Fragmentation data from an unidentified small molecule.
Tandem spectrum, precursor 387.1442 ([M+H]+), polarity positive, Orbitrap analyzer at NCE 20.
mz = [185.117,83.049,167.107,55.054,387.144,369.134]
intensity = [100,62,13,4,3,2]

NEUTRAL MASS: 386.1366
PRECURSOR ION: C21H23O7+
FRAGMENTS: 185.117 C10H17O3+; 167.107 C10H15O2+; 83.049 C5H7O+; 55.054 C4H7+
FORMULA: C21H22O7
RDBE: 11
GROUPS: ester; alcohol; benzene ring; furan
SMILES: CC=C(C)C(=O)OC(COc1c2ccoc2cc2oc(=O)ccc12)C(C)(C)O
NAME: Ostruthol
